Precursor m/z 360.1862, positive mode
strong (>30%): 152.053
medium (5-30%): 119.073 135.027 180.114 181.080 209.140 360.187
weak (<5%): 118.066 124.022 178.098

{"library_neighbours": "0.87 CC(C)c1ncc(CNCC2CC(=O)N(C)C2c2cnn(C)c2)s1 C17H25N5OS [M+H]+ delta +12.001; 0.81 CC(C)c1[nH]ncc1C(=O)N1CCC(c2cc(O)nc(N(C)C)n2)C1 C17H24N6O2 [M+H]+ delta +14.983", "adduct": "[M+H]+", "formula": "C18H25N5OS", "smiles": "CN1C(=O)CC(CNCc2cnc(C3CCC3)s2)C1c1cnn(C)c1", "instrument": "Bruker timsTOF Pro 2", "collision_energy": "20 eV", "ccs": "185.3"}
